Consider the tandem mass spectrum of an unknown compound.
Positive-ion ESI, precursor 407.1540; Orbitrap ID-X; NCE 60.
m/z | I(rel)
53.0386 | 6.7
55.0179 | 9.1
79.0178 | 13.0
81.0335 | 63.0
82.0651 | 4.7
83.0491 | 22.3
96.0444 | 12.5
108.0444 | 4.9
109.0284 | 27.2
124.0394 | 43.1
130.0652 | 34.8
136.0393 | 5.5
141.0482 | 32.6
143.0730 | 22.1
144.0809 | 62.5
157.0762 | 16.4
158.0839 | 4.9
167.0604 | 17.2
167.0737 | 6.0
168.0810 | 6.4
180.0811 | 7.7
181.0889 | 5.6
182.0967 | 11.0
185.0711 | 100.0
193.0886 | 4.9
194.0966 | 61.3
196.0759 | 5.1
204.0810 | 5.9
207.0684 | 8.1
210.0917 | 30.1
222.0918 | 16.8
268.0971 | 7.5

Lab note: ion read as [M+H]+, so M = 407.1540 - 1.0073 = 406.1467 Da.
80 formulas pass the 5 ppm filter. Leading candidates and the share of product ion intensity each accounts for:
C13H24FN8O2PS +0.7 ppm, 97%
C22H22N4O2S +0.9 ppm, 98%
C19H23FN4O3S -1.9 ppm, 100%
C21H24ClFN2O3 +1.9 ppm, 98%
C12H20F2N10O2S +1.9 ppm, 96%
Tie-break: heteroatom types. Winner C22H22N4O2S (+0.9 ppm, RDBE 14); runner-up C19H23FN4O3S needs more element kinds.
Proposed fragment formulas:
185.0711 C11H9N2O+, loss of C11H14N2OS
144.0809 C10H10N+, loss of C12H13N3O2S
130.0652 C9H8N+, loss of C13H15N3O2S; indolylmethyl (quinolinium)
124.0394 C6H6NO2+, loss of C16H17N3S
81.0335 C5H5O+, loss of C17H18N4OS
The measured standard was 5-{[(4,6-dimethylpyrimidin-2-yl)sulfanyl]methyl}-N-[2-(1H-indol-3-yl)ethyl]furan-2-carboxamide (C22H22N4O2S), SMILES Cc1cc(C)nc(SCc2ccc(C(=O)NCCc3c[nH]c4ccccc34)o2)n1.
